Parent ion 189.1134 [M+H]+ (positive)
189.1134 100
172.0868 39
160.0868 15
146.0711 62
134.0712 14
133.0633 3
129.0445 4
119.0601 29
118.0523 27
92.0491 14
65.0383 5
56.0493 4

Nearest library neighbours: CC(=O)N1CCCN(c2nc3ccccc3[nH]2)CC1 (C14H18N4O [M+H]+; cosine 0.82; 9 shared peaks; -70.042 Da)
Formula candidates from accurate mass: C10H12N4 (-0.4 ppm)
From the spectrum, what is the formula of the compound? C10H12N4
From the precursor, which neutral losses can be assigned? H3N (ammonia) to 172.0868
What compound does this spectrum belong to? 1-(1H-1,3-Benzodiazol-2-yl)azetidin-3-amine
Which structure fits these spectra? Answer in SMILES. NC1CN(c2nc3ccccc3[nH]2)C1
MS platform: Orbitrap ID-X
Which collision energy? NCE 20/30/60 merged
